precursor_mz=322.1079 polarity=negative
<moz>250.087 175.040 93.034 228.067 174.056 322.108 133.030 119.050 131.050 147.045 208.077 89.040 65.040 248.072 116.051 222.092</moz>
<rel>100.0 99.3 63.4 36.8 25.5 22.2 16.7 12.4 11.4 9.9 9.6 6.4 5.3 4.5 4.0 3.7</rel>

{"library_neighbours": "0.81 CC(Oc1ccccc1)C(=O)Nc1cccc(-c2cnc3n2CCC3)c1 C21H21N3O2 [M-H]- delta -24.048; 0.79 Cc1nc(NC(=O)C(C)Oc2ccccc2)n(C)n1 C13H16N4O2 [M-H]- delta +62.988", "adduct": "[M-H]-", "formula": "C19H17NO4", "smiles": "Cc1cc(=O)oc2cc(NC(=O)C(C)Oc3ccccc3)ccc12", "instrument": "Orbitrap ID-X, MSn scans merged into one pseudo-MS2", "collision_energy": "stepped or merged NCE 20/30/40/60"}
